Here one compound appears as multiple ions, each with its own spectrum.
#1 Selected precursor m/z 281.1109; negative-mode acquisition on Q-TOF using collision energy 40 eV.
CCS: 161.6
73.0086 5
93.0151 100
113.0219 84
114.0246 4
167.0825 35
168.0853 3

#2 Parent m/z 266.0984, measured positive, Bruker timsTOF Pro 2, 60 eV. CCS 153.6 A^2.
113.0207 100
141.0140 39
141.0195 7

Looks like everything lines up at 282.1182 from 281.1109 as [M-H]-, 282.1177 from 266.0984 as [M+H-NH3]+ neutral.
- State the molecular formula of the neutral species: C14H16F2N2O2
- Assigned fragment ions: from the [M-H]- precursor, 167.0825 C8H11N2O2-; 113.0219 C6H3F2-; 93.0151 C6H2F-; 73.0086 C6H-
- Annotated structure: NC(=O)C1(NC(=O)c2cc(F)ccc2F)CCCCC1
